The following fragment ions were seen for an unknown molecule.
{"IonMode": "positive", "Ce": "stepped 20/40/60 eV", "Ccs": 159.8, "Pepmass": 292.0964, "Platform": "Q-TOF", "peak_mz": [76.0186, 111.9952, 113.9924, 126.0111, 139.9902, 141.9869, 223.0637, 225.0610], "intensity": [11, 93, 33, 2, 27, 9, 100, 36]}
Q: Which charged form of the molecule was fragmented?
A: [M+H]+
Q: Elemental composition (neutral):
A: C13H14ClN5O
Q: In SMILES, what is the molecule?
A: O=C(c1ccc(Cl)cn1)N1CCCC1Cn1ccnn1
